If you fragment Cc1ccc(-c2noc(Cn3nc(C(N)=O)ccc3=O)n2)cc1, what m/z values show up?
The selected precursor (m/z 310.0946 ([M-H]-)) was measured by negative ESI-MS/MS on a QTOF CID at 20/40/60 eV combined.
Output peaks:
mz	relative abundance	assignment
79.031	0.04	C4H3N2-
82.029	0.44
95.025	1.00	C4H3N2O-
107.024	0.45	C5H3N2O-
108.008	0.24	C5H2NO2-
121.028	0.07
122.037	0.20	C5H4N3O-
125.037	0.82	C5H5N2O2-
129.070	0.06
186.066	0.41
224.083	0.07
CCS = 173.8
